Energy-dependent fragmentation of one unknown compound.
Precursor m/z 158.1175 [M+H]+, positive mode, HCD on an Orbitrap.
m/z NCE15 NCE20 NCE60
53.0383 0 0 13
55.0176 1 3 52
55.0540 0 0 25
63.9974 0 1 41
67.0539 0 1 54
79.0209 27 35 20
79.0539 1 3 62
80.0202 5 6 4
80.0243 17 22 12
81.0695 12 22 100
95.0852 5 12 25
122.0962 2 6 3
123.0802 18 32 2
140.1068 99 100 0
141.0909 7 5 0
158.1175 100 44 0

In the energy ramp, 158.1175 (C8H16NO2+) starts as the base peak and 81.0695 (C6H9+) ends as it.
- Assign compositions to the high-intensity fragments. 140.1068 C8H14NO+, 123.0802 C8H11O+, 95.0852 C7H11+, 81.0695 C6H9+, 79.0539 C6H7+, 67.0539 C5H7+, 55.0540 C4H7+, 55.0176 C3H3O+
- Composition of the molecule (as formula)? C8H15NO2
- Proposed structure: NCC1(CC(=O)O)CCCC1
- What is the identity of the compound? Gababutin
